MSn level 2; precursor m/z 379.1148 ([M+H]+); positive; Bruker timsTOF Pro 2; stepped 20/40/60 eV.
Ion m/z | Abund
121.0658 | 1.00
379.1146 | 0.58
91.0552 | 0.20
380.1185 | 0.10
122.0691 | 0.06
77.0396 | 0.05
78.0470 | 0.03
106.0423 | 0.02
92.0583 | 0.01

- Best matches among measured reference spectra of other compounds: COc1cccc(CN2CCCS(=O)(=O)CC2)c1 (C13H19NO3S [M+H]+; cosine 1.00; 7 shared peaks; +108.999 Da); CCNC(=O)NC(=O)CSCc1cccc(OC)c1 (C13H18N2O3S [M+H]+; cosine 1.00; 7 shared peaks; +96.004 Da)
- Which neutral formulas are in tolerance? C18H22N2O3S2 (+0.9 ppm), C11H20F2N2O10 (-2.9 ppm), C14H19F5O6 (-7.0 ppm), C13H17ClF6N4 (+7.7 ppm); 148 CHNOPSFCl formulas within 10 ppm
- Which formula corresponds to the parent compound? C18H22N2O3S2
- Which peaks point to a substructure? 91.0552 = benzyl/tropylium; 77.0396 = phenyl
- Molecular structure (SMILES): c1nc(SCc2cccc(OC)c2)ccc1S(=O)(=O)N1CCCCC1
